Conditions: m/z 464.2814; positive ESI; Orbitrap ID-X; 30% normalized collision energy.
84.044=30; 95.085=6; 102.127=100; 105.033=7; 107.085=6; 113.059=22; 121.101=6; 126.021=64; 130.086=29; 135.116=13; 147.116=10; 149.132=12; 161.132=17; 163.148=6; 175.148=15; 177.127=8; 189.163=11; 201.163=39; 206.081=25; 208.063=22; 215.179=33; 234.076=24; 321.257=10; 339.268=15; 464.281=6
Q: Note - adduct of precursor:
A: [M+H-2H2O]+
Q: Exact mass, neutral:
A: 499.2968
Q: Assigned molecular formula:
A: C26H45NO6S
Q: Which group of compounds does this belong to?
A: Bile acids, alcohols and derivatives
Q: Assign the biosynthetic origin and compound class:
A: Terpenoids; Steroids
Q: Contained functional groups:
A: amide; alcohol; sulfonic acid; steroid-type tetracycle
Q: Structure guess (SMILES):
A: CC(CCC(=O)NCCS(=O)(=O)O)C1CCC2C3C(O)CC4CC(O)CCC4(C)C3CCC12C
